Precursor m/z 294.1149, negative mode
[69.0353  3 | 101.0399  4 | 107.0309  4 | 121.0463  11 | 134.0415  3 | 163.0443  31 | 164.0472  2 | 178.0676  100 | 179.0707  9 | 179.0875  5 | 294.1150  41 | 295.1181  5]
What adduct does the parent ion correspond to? [M-H]-
Elemental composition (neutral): C15H18FNO4
Label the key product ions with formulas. 179.0875 C11H12FO-, 178.0676 C10H9FNO-, 163.0443 C9H6FNO-, 134.0415 C8H5FN-, 121.0463 C8H6F-, 107.0309 C7H4F-, 69.0353 C4H5O-
Translate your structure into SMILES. CN(CC(=O)O)C(=O)c1ccc(F)c(COCC2CC2)c1
Instrument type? Bruker timsTOF Pro 2
Collision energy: stepped 20/40/60 eV
CCS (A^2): 166.4
